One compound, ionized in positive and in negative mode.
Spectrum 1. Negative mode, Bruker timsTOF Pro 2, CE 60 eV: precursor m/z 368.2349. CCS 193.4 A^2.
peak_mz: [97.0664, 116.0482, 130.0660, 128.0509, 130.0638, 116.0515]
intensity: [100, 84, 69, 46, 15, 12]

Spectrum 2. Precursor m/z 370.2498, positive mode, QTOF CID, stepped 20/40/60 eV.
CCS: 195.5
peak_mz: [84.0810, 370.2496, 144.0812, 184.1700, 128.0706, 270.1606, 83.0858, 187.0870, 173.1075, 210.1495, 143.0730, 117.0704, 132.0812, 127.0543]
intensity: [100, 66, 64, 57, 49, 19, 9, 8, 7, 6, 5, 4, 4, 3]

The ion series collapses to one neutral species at 369.2422 from 368.2349 as [M-H]-, 369.2425 from 370.2498 as [M+H]+.
Assigned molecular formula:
C22H31N3O2
Main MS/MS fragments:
from the [M+H]+ precursor, 270.1606 C16H20N3O+; 184.1700 C11H22NO+; 144.0812 C10H10N+; 128.0706 C6H10NO2+; 84.0810 C5H10N+
Top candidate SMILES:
O=C(NCCc1c[nH]c2ccccc12)N1CCC(OCC2CCCC2)CC1
Which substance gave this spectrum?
4-(cyclopentylmethoxy)-N-[2-(1H-indol-3-yl)ethyl]piperidine-1-carboxamide
